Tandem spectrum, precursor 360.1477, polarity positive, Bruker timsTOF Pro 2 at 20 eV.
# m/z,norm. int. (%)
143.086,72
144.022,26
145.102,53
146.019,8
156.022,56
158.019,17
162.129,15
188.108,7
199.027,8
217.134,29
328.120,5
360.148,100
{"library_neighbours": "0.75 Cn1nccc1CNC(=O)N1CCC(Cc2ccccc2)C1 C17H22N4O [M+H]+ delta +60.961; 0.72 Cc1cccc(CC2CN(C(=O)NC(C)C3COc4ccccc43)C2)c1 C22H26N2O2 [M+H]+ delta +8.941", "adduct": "[M+H]+", "formula": "C19H22ClN3O2", "fragments": "217.134 C13H17N2O+; 199.027 C8H8ClN2O2+; 188.108 C12H14NO+; 162.129 C11H16N+; 156.022 C7H7ClNO+; 145.102 C11H13+; 144.022 C6H7ClNO+; 143.086 C11H11+", "smiles": "COc1ncc(CNC(=O)N2CC(Cc3cccc(C)c3)C2)cc1Cl"}
